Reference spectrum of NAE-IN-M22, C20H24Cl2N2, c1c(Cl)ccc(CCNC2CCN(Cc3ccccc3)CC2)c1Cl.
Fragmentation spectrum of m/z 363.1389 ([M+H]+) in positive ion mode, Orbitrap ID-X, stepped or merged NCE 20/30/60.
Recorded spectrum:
91.0539:100
174.1278:81
363.1391:8
